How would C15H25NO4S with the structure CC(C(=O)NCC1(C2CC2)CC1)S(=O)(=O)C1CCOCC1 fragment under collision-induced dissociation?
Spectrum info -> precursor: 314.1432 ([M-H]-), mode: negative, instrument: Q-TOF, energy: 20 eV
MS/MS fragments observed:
93.0014: 38 C2H5O2S-; 166.1238: 13 C10H16NO-; 177.0591: 41 C7H13O3S-; 229.0782: 5 C10H15NO3S-; 230.0853: 26 C10H16NO3S-; 314.1430: 100 C15H24NO4S-
CCS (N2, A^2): 177.0
